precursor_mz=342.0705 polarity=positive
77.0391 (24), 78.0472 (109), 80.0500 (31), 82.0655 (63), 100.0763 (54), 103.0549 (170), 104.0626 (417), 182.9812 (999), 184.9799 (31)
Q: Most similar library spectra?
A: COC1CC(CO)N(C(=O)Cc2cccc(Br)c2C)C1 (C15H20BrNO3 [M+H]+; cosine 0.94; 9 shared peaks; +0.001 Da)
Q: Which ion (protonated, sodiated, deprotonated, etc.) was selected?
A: [M+H]+
Q: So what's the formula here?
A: C15H20BrNO3
Q: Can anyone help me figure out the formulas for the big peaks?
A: 182.9812 C8H8Br+, 104.0626 C8H8+, 103.0549 C8H7+, 100.0763 C5H10NO+, 82.0655 C5H8N+, 80.0500 C5H6N+, 78.0472 C6H6+
Q: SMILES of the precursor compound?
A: COC1CC(CO)N(C(=O)Cc2ccc(Br)cc2C)C1
Q: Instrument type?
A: Bruker timsTOF Pro 2
Q: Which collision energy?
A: 60 eV
Q: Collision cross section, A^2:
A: 170.7
